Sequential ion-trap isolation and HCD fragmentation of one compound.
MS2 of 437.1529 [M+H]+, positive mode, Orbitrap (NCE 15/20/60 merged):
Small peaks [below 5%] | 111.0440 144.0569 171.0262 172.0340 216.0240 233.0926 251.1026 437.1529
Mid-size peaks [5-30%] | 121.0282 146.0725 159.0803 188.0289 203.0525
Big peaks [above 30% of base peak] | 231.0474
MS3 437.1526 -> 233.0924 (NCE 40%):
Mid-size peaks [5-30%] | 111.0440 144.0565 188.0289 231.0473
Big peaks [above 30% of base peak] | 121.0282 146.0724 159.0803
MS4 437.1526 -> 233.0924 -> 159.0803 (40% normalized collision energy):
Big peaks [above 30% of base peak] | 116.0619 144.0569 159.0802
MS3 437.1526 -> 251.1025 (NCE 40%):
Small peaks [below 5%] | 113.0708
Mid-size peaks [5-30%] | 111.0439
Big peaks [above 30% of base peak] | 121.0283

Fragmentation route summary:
C24H25N2O4S+ -(C12H12OS)-> C12H13N2O3+ -(CH2N2O2)-> C11H11O+
1. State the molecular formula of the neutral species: C24H24N2O4S
2. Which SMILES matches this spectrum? COc1ccc(-c2cc(C(=O)N3CCN(C(=O)c4cccc(O)c4)CC3)sc2C)cc1
